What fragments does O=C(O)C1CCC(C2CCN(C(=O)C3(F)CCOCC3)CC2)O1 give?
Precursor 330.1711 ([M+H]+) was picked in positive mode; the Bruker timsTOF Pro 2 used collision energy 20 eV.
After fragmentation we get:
212.129	347
280.155	591
310.166	540	C16H24NO5+
330.172	999	C16H25FNO5+
